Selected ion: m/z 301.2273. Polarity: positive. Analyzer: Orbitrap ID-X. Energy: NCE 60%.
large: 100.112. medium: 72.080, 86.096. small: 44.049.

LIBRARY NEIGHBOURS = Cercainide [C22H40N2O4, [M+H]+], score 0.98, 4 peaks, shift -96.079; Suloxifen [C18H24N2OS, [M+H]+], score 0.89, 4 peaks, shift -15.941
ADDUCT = [M+H]+
FORMULA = C19H28N2O
FRAGMENTS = 100.112 C6H14N+; 86.096 C5H12N+; 72.080 C4H10N+; 44.049 C2H6N+
GROUPS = amide, tertiary amine, benzene ring
SMILES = CCN(CC)C(C)C(=O)Nc1c2c(cc3c1CCC3)CCC2
NAME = 2-(diethylamino)-N-(1,2,3,5,6,7-hexahydro-s-indacen-4-yl)propanamide
